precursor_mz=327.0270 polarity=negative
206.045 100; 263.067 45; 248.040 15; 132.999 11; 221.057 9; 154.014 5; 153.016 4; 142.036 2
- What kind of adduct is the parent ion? [M-H]-
- Which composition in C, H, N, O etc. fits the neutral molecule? C13H13FN2O3S2
- Resolved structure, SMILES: CNC(=O)CS(=O)(=O)Cc1csc(-c2ccc(F)cc2)n1
- MS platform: Bruker timsTOF Pro 2
- Energy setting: 20 eV
- Collision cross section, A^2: 173.0
